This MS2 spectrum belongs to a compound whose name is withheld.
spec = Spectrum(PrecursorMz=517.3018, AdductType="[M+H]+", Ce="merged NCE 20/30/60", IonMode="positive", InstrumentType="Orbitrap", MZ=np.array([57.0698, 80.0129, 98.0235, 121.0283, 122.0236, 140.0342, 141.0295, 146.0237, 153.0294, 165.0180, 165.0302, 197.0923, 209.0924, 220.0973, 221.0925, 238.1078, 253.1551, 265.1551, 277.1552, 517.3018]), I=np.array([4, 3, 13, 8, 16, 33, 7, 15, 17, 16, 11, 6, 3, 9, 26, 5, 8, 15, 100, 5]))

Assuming [M+H]+, subtracting the adduct gives 517.3018 - 1.0073 = 516.2945 Da for the neutral.
Searched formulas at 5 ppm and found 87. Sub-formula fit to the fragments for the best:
C25H42F2N4O3S -0.1 ppm, 100%
C27H40N4O6 -0.5 ppm, 100%
C21H41N8O5P +1.5 ppm, 100%
C20H40N10O4S -1.8 ppm, 100%
Equal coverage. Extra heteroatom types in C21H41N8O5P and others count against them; C27H40N4O6 stands (-0.5 ppm, RDBE 10).
Interpretation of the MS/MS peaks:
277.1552 C15H21N2O3+, loss of C12H20N2O3
265.1551 C14H21N2O3+, loss of C13H20N2O3
253.1551 C13H21N2O3+, loss of C14H20N2O3
221.0925 C11H13N2O3+, loss of C16H28N2O3
220.0973 C12H14NO3+, loss of C15H27N3O3
122.0236 C6H4NO2+, loss of C21H37N3O4
98.0235 C4H4NO2+, loss of C23H37N3O4
Our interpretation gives DiBAC4(3) (C27H40N4O6): CCCCN1C(=O)C(C=CC=C2C(=O)N(CCCC)C(=O)N(CCCC)C2=O)C(=O)N(CCCC)C1=O
